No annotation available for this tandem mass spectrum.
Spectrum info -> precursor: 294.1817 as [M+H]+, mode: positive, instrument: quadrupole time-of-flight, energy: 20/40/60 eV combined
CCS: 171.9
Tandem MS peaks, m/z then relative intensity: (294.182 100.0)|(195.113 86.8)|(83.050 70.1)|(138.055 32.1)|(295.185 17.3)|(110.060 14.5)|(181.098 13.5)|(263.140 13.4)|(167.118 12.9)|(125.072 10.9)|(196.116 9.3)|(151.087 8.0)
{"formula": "C15H23N3O3", "smiles": "CCCc1nc(C(=O)N2CCN(C)C3(CCOC3)C2)co1", "name": "6-methyl-9-(2-propyl-1,3-oxazole-4-carbonyl)-2-oxa-6,9-diazaspiro[4.5]decane"}
